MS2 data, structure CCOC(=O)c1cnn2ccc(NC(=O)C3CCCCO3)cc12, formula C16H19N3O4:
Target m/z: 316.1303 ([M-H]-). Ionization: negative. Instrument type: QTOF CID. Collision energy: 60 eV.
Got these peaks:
> 30 %: 131.049,158.036 [C8H4N3O-],132.057 [C7H6N3-]
5–30 %: 115.030 [C7H3N2-],104.038,104.051,157.028,88.020
≤ 5 %: 130.031 [C8H4NO-],129.033,216.103,176.048 [C8H6N3O2-],114.022 [C7H2N2-],204.077 [C10H10N3O2-]
